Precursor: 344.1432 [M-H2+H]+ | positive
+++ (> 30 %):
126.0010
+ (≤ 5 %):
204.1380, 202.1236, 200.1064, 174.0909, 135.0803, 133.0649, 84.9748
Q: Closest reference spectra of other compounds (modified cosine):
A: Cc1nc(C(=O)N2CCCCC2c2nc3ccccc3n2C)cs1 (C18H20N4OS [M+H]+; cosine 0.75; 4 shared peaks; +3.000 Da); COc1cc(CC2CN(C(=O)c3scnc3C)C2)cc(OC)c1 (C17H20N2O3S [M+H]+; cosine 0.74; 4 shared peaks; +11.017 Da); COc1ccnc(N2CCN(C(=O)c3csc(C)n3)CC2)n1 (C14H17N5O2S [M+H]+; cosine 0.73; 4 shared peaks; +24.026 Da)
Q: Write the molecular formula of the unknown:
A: C18H23N3O2S
Q: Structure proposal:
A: COc1ccc(C(CN2CCCC2)NC(=O)c2csnc2C)cc1
Q: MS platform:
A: Bruker timsTOF Pro 2
Q: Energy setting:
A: 40 eV
Q: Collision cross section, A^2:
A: 185.7
